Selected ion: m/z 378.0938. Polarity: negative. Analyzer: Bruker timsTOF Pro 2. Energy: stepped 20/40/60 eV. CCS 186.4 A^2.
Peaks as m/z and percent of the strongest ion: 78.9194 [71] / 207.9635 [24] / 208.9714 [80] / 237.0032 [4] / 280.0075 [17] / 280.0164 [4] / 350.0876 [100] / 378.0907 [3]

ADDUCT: [M-H]-
FORMULA: C16H22BrN5O
SMILES: CCC(C)(C)NC(=O)C(C)n1cc(-c2cncc(Br)c2C)nn1
